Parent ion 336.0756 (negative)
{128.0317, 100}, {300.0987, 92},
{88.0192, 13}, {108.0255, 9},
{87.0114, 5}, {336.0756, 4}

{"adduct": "[M+Cl]-", "formula": "C13H17F2N3OS", "fragments": "300.0987 C13H16F2N3OS-, 128.0317 C6H4F2N-, 108.0255 C6H3FN-, 88.0192 C6H2N-, 87.0114 C6HN-", "smiles": "Fc1cc(F)cc(NC(=S)NCCN2CCOCC2)c1", "name": "1-(3,5-difluorophenyl)-3-[2-(morpholin-4-yl)ethyl]thiourea", "instrument": "Orbitrap ID-X, MSn scans merged into one pseudo-MS2", "collision_energy": "stepped or merged NCE 15/20/40/60"}
